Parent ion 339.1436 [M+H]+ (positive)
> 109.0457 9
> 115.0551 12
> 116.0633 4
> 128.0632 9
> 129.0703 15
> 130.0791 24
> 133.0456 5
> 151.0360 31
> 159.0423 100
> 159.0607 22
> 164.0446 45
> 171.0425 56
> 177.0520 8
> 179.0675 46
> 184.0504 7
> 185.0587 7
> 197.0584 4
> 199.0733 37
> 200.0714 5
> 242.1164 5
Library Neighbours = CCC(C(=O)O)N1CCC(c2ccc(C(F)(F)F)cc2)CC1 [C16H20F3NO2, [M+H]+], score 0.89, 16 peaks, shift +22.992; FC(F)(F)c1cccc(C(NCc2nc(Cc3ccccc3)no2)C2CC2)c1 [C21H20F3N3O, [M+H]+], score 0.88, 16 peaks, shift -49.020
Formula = C16H17F3N4O
Fragments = 242.1164 C13H15F3N+, 199.0733 C11H10F3+, 197.0584 C11H8F3+, 185.0587 C10H8F3+, 171.0425 C9H6F3+, 159.0607 C11H8F+, 159.0423 C8H6F3+, 129.0703 C10H9+
Smiles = O=C(Cn1ccnn1)N1CCC(c2ccc(C(F)(F)F)cc2)CC1
Instrument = Bruker timsTOF Pro 2
Collision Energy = 60 eV
Ccs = 186.6
